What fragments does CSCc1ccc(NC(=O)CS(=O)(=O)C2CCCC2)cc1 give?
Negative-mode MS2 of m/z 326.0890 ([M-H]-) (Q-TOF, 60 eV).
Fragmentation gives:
# +++, > 30 %
63.9631	78.9859
# ++, 5–30 %
103.9570
# +, ≤ 5 %
77.9790	145.0536
Ion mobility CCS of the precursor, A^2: 181.6
